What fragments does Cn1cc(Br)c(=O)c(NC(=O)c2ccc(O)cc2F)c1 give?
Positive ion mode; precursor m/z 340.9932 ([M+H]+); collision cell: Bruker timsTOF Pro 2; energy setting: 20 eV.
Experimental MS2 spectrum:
DOMINANT (30-100%) at m/z 202.982.
INTERMEDIATE (5-30%) at m/z 340.993 [C13H11BrFN2O3+],322.981 [C13H9BrFN2O2+],139.020 [C7H4FO2+].
